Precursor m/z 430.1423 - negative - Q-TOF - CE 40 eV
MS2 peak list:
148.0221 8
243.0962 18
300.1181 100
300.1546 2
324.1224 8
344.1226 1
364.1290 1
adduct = [M+HCOO]-
formula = C18H22F3N3OS
fragments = 300.1181 C16H18N3OS-
smiles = Cc1ccc2sc(CN3CCCC(CNC(=O)CC(F)(F)F)C3)nc2c1
